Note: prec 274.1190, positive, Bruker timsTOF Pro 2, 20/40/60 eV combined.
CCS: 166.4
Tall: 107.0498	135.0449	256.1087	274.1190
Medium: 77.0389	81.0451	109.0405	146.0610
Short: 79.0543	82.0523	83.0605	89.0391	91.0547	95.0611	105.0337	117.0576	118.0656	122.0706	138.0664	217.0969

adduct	[M+H]+
formula	C14H15N3O3
smiles	CN(Cc1ccc(C(=O)O)cc1)C(=O)c1ccnn1C
